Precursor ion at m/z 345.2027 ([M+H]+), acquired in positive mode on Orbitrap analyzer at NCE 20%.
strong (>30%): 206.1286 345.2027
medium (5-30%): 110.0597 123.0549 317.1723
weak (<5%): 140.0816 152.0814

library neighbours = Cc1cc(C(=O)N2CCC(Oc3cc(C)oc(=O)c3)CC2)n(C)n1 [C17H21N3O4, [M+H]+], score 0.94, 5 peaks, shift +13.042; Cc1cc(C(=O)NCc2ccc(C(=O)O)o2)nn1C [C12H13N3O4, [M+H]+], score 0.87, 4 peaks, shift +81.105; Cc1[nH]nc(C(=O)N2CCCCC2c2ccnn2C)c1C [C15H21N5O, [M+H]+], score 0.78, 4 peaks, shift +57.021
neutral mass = 344.1961
formula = C17H24N6O2
smiles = CCOc1nccnc1NC1CCN(C(=O)c2ccnn2CC)CC1
name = 3-ETHOXY-N-[1-(1-ETHYL-1H-PYRAZOLE-5-CARBONYL)PIPERIDIN-4-YL]PYRAZIN-2-AMINE
